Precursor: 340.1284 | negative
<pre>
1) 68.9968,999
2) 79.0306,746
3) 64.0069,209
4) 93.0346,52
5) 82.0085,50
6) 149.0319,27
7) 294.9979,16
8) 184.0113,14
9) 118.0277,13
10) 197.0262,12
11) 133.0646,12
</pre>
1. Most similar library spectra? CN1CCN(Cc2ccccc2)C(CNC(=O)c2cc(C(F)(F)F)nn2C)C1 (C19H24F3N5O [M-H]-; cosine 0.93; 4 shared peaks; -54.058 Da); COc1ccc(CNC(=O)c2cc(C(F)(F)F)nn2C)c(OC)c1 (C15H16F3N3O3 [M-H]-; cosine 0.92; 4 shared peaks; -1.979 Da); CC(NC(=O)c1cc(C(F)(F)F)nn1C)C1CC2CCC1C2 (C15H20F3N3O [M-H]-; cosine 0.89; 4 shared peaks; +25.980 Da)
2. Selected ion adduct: [M-H]-
3. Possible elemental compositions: C16H18F3N3O2 (+1.7 ppm), C12H20N7O3P (-2.5 ppm), C14H29ClNO2PS (+3.4 ppm); 56 CHNOPSFCl formulas within 10 ppm
4. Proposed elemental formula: C16H18F3N3O2
5. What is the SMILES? CCOc1ccccc1C(C)NC(=O)c1cc(C(F)(F)F)nn1C
6. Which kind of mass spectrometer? Bruker timsTOF Pro 2
7. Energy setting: 60 eV
8. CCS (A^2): 179.3
